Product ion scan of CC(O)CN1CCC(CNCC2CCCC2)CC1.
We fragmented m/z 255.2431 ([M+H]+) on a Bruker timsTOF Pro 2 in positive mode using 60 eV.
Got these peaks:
68.0493: 3 <C4H6N+>
69.0688: 3 <C5H9+>
70.0652: 6 <C4H8N+>
82.0643: 7 <C5H8N+>
96.0817: 3 <C6H10N+>
98.0970: 100 <C6H12N+>
102.0924: 3 <C5H12NO+>
109.0878: 2 <C7H11N+>
138.1257: 2
156.1389: 27 <C9H18NO+>
